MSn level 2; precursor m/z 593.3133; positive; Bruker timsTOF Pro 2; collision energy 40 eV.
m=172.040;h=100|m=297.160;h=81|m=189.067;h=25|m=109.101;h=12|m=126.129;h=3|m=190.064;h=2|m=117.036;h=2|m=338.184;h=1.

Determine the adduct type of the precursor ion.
[2M+H]+
Which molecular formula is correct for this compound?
C18H20N2O2
Parent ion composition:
C36H41N4O4+
Structure, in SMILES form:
O=C(NCC1(C2CC2)CCC1)c1c[nH]c(=O)c2ccccc12
